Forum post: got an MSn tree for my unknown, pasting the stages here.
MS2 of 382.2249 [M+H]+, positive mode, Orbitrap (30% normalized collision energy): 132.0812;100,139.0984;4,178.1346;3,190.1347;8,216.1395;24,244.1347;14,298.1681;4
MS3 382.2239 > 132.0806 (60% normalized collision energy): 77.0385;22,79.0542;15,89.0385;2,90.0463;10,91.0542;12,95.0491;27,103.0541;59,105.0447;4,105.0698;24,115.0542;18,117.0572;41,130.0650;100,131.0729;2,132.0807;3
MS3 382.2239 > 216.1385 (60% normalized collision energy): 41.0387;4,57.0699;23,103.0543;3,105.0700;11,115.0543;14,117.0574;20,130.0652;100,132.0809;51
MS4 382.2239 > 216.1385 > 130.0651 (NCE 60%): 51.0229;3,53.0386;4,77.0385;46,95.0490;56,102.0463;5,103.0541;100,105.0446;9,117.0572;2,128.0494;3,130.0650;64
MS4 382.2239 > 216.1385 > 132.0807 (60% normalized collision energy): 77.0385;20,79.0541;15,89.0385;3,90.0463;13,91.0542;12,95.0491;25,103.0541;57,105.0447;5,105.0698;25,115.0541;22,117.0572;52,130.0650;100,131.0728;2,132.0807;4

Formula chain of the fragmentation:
C21H28N5O2+ -(C12H18N4O2)-> C9H10N+
C21H28N5O2+ -(C7H10N4O)-> C14H18NO+ -(C5H10O)-> C9H8N+
C21H28N5O2+ -(C7H10N4O)-> C14H18NO+ -(C5H8O)-> C9H10N+
1. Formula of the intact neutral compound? C21H27N5O2
2. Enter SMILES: Cc1nnc2n1CCN(C(=O)C1Cc3ccccc3CN1C(=O)CC(C)C)C2
